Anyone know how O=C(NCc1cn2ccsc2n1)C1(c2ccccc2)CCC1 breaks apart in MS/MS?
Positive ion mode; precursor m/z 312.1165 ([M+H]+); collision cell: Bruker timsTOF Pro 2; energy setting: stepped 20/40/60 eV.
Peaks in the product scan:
312.1172	311 C17H18N3OS+
139.0139	54
137.0179	999 C6H5N2S+
131.0865	367 C10H11+
129.0710	42 C10H9+
116.0628	48 C9H8+
115.0552	24 C9H7+
111.0020	141
103.0551	230 C8H7+
91.0550	259 C7H7+
77.0388	30 C6H5+
Ion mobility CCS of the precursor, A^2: 175.3
